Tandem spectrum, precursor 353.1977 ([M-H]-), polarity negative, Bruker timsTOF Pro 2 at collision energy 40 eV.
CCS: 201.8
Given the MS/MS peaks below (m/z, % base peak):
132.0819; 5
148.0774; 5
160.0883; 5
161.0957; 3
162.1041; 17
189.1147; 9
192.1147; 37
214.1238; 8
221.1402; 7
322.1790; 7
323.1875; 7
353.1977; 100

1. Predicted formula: C20H26N4O2
2. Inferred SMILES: COCc1n[nH]c(C2CN(C(=O)c3c(C)cccc3C)CC2C2CC2)n1
3. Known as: 5-[(3R,4R)-4-cyclopropyl-1-(2,6-dimethylbenzoyl)pyrrolidin-3-yl]-3-(methoxymethyl)-1H-1,2,4-triazole
